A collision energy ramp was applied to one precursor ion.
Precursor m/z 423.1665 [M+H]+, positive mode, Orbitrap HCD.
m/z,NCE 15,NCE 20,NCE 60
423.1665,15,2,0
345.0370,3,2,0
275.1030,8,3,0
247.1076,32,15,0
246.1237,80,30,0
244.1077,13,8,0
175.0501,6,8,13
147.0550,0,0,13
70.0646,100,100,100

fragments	247.1076 C13H15N2O3+, 246.1237 C13H16N3O2+, 244.1077 C13H14N3O2+, 175.0501 C9H7N2O2+, 147.0550 C8H7N2O+, 70.0646 C4H8N+
formula	C22H22N4O5
smiles	COc1ccc(-c2noc(C3CCCN3C(=O)Nc3ccc4c(c3)OCCO4)n2)cc1
